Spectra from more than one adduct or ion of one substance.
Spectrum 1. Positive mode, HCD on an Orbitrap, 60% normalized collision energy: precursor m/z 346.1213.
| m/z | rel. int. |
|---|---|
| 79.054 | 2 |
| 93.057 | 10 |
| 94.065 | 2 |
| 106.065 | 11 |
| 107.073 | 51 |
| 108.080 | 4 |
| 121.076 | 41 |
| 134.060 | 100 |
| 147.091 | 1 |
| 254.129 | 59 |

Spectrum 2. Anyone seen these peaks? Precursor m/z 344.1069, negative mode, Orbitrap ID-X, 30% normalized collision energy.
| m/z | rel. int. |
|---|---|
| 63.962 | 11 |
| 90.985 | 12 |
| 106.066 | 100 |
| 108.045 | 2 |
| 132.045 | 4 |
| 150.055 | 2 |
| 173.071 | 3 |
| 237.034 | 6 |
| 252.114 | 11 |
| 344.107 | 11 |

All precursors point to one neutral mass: 345.1140 from 346.1213 as [M+H]+; 345.1142 from 344.1069 as [M-H]-.
FORMULA: C17H19N3O3S
FRAGMENTS: from the [M+H]+ precursor, 254.129 C15H16N3O+; 134.060 C8H8NO+; 121.076 C7H9N2+; 107.073 C7H9N+; 106.065 C7H8N+
SMILES: Cc1ccc(CC(=O)Nc2cccc(N3CCCS3(=O)=O)c2)cn1
